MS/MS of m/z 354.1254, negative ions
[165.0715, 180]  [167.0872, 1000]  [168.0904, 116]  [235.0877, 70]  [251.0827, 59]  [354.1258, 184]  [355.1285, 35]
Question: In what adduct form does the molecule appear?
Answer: [M-H]-
Question: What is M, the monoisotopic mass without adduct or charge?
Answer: 355.1321
Question: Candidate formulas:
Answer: C17H20F3N3S (-0.9 ppm), C22H17N3O2 (+1.7 ppm), C16H22ClN3O4 (+7.9 ppm); 74 CHNOPSFCl formulas within 10 ppm
Question: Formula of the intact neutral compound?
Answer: C22H17N3O2
Question: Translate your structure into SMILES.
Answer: O=C(Nc1nonc1-c1ccccc1)C(c1ccccc1)c1ccccc1
Question: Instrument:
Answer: Bruker timsTOF Pro 2
Question: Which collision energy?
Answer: stepped 20/40/60 eV
Question: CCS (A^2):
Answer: 185.4
